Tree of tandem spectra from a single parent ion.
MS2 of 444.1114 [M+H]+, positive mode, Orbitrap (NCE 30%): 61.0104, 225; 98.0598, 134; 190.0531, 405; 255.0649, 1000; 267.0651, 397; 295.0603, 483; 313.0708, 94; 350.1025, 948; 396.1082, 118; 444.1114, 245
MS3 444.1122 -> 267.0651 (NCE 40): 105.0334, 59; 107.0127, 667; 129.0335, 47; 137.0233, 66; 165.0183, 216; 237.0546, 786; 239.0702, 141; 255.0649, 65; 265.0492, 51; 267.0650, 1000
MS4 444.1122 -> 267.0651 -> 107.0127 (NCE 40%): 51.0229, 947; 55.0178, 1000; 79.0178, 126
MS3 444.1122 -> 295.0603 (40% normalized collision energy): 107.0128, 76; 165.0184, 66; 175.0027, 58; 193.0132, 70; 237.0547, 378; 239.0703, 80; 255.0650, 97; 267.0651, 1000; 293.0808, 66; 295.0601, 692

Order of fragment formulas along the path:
C22H22NO7S+ -(C6H11NO3S)-> C16H11O4+
C22H22NO7S+ -(C5H11NO2S)-> C17H11O5+
FORMULA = C22H21NO7S
CLASS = Phenylpropanoids and polyketides / Flavonoids
SMILES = CSCCC(NC(=O)COc1cc(O)c2c(=O)cc(-c3ccccc3)oc2c1)C(=O)O
